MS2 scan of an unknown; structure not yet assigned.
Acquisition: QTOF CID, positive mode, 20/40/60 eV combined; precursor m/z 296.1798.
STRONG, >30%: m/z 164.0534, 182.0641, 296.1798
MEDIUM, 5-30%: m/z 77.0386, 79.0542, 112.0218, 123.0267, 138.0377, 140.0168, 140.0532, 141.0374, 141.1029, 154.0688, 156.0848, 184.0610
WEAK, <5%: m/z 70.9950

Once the [M+H]+ adduct is accounted for, M = 296.1798 - 1.0073 = 295.1725 Da.
Within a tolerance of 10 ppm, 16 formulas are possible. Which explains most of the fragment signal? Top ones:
C12H26FN3O2S -1.5 ppm, 11%
C15H25N3OS +2.3 ppm, 98%
C8H22FN9S +7.6 ppm, 36%
C15H22FN3O2 +9.9 ppm, 16%
C15H25N3OS accounts for m/z 141.1029 as C7H13N2O+, something the runner-up C8H22FN9S cannot do.
C15H25N3OS was retained as the molecular formula: +2.3 ppm, RDBE 5, best fragment agreement.
Diagnostic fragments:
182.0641 C9H12NOS+, loss of C6H14N2
164.0534 C9H10NS+, loss of C6H16N2O
141.1029 C7H13N2O+, loss of C8H13NS
140.0532 C7H10NS+, loss of C8H16N2O
123.0267 C7H7S+, loss of C8H19N3O
Fragment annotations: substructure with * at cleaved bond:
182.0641 *C(=O)c1sc(C)nc1CC(C)C
141.1029 *C(=O)N1CCC(CNC)C1
Conclusion: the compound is CNCC1CCN(C(=O)c2sc(C)nc2CC(C)C)C1, formula C15H25N3OS.
A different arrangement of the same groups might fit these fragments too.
